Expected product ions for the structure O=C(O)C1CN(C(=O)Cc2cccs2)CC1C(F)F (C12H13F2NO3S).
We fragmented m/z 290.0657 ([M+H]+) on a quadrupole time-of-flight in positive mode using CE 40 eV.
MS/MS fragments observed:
80.050;6.2
97.011;100.0
100.057;5.7 (C5H7FN+)
109.028;3.6 (C6H5O2+)
120.063;60.7 (C5H8F2N+)
148.058;54.1
166.069;7.6
192.070;3.3
